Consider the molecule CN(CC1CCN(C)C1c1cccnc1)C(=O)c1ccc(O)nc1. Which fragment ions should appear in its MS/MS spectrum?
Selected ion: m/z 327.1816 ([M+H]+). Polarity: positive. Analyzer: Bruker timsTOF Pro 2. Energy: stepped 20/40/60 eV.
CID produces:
dominant [above 30% of base peak]:
122.0246 [C6H4NO2+]	327.1819 [C18H23N4O2+]
intermediate [5-30%]:
94.0299 [C5H4NO+]	96.0818 [C6H10N+]	120.0815 [C8H10N+]	132.0815 [C9H10N+]	163.1236 [C10H15N2+]	175.1236 [C11H15N2+]	206.1658 [C12H20N3+]	284.1397 [C16H18N3O2+]
minor [below 5%]:
80.0506 [C5H6N+]	117.0581 [C8H7N+]	118.0662 [C8H8N+]	130.0659 [C9H8N+]	144.0813 [C10H10N+]	165.0666 [C8H9N2O2+]
CCS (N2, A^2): 180.7
